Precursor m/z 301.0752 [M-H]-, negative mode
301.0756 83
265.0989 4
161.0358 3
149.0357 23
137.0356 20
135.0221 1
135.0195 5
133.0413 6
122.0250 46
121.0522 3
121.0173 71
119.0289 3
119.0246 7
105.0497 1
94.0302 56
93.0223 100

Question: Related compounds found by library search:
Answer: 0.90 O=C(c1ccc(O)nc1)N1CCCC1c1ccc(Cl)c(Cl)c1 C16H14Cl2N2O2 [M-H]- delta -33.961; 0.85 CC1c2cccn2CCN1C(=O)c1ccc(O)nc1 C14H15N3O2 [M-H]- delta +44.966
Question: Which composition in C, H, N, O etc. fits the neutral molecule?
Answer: C16H15ClN2O2
Question: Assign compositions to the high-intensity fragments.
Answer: 265.0989 C16H13N2O2-; 149.0357 C7H5N2O2-; 137.0356 C6H5N2O2-; 135.0195 C6H3N2O2-; 133.0413 C7H5N2O-; 122.0250 C6H4NO2-; 119.0246 C6H3N2O-; 94.0302 C5H4NO-
Question: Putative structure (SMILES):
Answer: O=C(c1ccc(O)nc1)N1CCCC1c1ccc(Cl)cc1
Question: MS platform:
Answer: Bruker timsTOF Pro 2
Question: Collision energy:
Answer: 40 eV
Question: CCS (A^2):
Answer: 177.8
